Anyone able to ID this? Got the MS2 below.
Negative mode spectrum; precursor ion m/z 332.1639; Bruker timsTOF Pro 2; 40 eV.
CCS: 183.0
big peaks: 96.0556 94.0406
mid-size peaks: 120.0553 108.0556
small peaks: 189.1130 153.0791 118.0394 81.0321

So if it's [M-H]-, the molecule itself is 332.1639 + 1.0073 = 333.1712 Da.
formula_candidates=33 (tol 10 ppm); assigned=C15H20FN7O; error=-0.5 ppm; rdbe=9
Reading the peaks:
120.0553 C6H6N3-, loss of C9H13FN4O
118.0394 C6H4N3-, loss of C9H15FN4O
108.0556 C5H6N3-, loss of C10H13FN4O
96.0556 C4H6N3-, loss of C11H13FN4O
94.0406 C4H4N3-, loss of C11H15FN4O
Candidate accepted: CN(CC1CC(F)CN1c1cccnn1)C(=O)Nc1ccnn1C, C15H20FN7O.
